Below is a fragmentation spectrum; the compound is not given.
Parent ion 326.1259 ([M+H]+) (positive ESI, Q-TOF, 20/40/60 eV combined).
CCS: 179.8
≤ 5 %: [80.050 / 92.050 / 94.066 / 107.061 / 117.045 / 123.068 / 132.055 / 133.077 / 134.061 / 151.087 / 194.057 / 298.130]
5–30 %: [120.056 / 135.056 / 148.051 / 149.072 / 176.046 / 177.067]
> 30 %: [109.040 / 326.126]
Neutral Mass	325.1175
Precursor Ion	C16H16N5O3+
Fragments	177.067 C9H9N2O2+; 176.046 C8H6N3O2+; 109.040 C5H5N2O+
Formula	C16H15N5O3
Groups	amide; pyridine; pyrazole
Name	3-{7-methyl-1H,2H,3H-pyrido[2,3-b][1,4]oxazine-1-carbonyl}-5-(1-methyl-1H-pyrazol-3-yl)-1,2-oxazole
Smiles	Cc1cnc2c(c1)N(C(=O)c1cc(-c3ccn(C)n3)on1)CCO2
